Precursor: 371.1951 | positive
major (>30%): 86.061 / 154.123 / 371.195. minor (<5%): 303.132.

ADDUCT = [M+H]+
NEUTRAL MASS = 370.1868
CANDIDATE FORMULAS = C16H26F4N2O3 (-0.4 ppm), C19H25F3N2O2 (+2.7 ppm), C14H26N8O2S (-5.7 ppm), C14H28F2N4O3S (+7.6 ppm); 62 CHNOPSFCl formulas within 10 ppm
FORMULA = C19H25F3N2O2
FRAGMENTS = 154.123 C9H16NO+, 86.061 C4H8NO+
SMILES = C(F)(F)(F)CCc1cccc(NC(=O)C2COCCN2C2CCCC2)c1
INSTRUMENT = Bruker timsTOF Pro 2
COLLISION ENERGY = 20/40/60 eV combined
CCS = 178.2
